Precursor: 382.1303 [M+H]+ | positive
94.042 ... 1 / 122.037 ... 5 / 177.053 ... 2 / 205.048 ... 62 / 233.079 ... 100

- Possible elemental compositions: C16H22F3NO4S (+2.3 ppm), C14H20ClN9S (-5.4 ppm), C17H23F4NS2 (+5.8 ppm); 115 CHNOPSFCl formulas within 10 ppm
- Formula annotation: C16H22F3NO4S
- Name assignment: 4-{[3-ethoxy-4-(2,2,2-trifluoroethoxy)phenyl]methyl}-1lambda6,4-thiazepane-1,1-dione
- SMILES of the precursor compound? CCOc1cc(CN2CCCS(=O)(=O)CC2)ccc1OCC(F)(F)F
- Instrument: Bruker timsTOF Pro 2
- Collision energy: 40 eV
- Collision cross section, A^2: 187.6
